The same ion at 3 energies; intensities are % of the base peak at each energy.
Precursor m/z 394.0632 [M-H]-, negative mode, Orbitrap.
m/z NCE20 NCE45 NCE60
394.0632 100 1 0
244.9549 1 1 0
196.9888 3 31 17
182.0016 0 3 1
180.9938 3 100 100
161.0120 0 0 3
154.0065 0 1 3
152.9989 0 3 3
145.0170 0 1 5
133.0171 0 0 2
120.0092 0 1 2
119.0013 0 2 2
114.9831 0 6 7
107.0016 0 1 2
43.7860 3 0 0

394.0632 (C17H17ClN3O4S-) rules the low-energy spectrum, and 180.9938 (C8H4ClNO2-) rules the high-energy one.
- Can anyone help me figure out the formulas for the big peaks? 180.9938 C8H4ClNO2-
- what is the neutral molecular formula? C17H18ClN3O4S
- Compound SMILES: CC(C)N(Cc1ccccn1)S(=O)(=O)c1cc2c(cc1Cl)NC(=O)CO2
